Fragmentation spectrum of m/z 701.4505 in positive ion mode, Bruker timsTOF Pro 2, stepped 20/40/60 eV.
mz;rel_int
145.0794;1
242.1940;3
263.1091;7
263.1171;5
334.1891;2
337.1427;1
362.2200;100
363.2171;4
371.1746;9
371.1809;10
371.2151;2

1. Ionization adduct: [2M+Na]+
2. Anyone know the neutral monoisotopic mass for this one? 339.2311
3. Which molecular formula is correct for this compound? C21H29N3O
4. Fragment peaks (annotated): 362.2200 C21H29N3NaO+; 263.1171 C17H15N2O+
5. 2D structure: CCc1nnc(C23CCC2CCN3Cc2cccc(C(C)(C)C)c2)o1
